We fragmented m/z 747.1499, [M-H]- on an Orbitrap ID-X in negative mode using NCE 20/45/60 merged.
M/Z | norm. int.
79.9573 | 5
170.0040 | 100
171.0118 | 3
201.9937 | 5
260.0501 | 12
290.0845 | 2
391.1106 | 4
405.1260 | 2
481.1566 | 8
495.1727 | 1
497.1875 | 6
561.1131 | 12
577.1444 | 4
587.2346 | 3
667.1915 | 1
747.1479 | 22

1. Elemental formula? C37H36N2O9S3
2. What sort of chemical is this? Benzenoids > Benzene and substituted derivatives > Phenylmethylamines
3. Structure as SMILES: CCN(Cc1cccc(S(=O)(=O)[O-])c1)c1ccc(C(=C2C=CC(=[N+](CC)Cc3cccc(S(=O)(=O)O)c3)C=C2)c2ccccc2S(=O)(=O)O)cc1
4. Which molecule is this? Brillant blue
